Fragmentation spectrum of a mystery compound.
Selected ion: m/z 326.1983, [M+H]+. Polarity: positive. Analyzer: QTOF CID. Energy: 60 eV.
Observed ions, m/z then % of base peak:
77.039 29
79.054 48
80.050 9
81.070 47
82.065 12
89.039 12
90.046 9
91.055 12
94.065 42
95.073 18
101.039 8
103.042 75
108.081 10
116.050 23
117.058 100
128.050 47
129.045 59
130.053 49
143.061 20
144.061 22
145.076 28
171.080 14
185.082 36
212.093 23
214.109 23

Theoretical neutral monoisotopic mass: 325.1903. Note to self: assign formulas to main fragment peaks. 214.109 C11H12N5+; 212.093 C11H10N5+; 185.082 C10H9N4+; 95.073 C6H9N+; 94.065 C6H8N+; 81.070 C6H9+; 79.054 C6H7+; 77.039 C6H5+. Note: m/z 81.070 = C6H9+. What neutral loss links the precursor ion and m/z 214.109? C7H12O. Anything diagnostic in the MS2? 77.039 = phenyl. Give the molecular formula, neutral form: C18H23N5O. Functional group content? methoxy, benzene ring. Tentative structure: C1CC(N(C)c2nn3c(C)nnc3c3ccccc23)CCC1OC. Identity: N-(4-methoxycyclohexyl)-N,3-dimethyl-[1,2,4]triazolo[3,4-a]phthalazin-6-amine.
